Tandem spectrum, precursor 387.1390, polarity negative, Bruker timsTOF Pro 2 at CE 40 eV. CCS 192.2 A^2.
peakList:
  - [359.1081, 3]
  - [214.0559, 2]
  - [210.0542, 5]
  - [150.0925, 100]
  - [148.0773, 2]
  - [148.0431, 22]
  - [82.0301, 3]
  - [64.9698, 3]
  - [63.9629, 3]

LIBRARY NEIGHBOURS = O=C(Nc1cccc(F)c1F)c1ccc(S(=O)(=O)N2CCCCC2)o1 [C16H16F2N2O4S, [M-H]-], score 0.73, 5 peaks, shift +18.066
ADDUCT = [M-H]-
FORMULA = C20H24N2O4S
FRAGMENTS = 210.0542 C13H8NO2-, 148.0431 C5H10NO2S-, 64.9698 HO2S-, 63.9629 O2S-
GROUPS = amide, sulfonamide, benzene ring, piperidine, furan
SMILES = O=C(NC1(c2ccccc2)CCC1)c1ccc(S(=O)(=O)N2CCCCC2)o1
